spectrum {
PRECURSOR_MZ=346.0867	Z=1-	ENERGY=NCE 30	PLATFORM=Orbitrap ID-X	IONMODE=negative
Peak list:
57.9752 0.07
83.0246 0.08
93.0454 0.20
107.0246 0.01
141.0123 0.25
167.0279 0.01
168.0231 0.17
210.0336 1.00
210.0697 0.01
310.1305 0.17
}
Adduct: [M-H]-
Formula: C16H17N3O4S
Fragments: 210.0336 C8H8N3O2S-; 168.0231 C6H6N3OS-; 141.0123 C5H5N2OS-
Rdbe: 10
Groups: amide, methoxy, benzene ring, thiazole
Smiles: c1sc(NC(C)=O)nc1C(=O)N1CCOc2cc(OC)ccc2C1
